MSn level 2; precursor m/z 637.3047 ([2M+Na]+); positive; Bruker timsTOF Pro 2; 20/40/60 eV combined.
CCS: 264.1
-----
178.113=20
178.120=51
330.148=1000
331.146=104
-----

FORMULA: C17H22FNO3
FRAGMENTS: 330.148 C17H22FNNaO3+, 178.120 C9H17NNaO+
GROUPS: carboxylic acid, alcohol, tertiary amine, benzene ring, piperidine, aryl fluoride
SMILES: O=C(O)C(c1ccc(F)cc1)N1CCC2(O)CCCCC2C1
